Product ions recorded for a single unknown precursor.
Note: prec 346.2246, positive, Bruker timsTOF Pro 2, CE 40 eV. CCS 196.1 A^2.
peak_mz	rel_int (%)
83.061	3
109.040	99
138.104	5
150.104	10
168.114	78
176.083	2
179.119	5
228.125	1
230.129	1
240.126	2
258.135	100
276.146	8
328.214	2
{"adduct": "[M+H]+", "formula": "C18H27N5O2", "rdbe": "8", "smiles": "c1(C(=O)Nc2cc(C3CCOCC3)[nH]n2)cc(C)nn1C(CC)CC"}
